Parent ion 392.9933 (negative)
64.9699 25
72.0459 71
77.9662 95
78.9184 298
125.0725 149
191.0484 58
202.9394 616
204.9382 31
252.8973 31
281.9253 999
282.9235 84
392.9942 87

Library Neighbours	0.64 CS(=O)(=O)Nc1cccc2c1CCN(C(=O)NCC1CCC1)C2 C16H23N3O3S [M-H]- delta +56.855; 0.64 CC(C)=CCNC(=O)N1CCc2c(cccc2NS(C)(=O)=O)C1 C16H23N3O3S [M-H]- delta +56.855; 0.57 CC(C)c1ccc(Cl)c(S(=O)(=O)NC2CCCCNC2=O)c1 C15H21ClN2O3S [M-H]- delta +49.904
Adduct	[M-H]-
Formula	C13H16BrFN2O4S
Smiles	COc1cc(Br)c(F)cc1S(=O)(=O)NC1CCN(C)C(=O)C1
Instrument	Bruker timsTOF Pro 2
Collision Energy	40 eV
Ccs	176.7
